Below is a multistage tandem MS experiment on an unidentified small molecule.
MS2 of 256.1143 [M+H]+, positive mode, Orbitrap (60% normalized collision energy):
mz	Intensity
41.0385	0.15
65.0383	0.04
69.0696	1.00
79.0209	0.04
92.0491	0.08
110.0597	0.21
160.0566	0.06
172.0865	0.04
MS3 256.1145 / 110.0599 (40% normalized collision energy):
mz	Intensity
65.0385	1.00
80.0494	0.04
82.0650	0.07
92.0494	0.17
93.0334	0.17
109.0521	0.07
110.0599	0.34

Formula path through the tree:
C13H16F2NO2+, minus C7H8F2O gives C6H8NO+
Formula	C13H15F2NO2
Smiles	O=C(Nc1ccc(OC(F)F)cc1)C1CCCC1
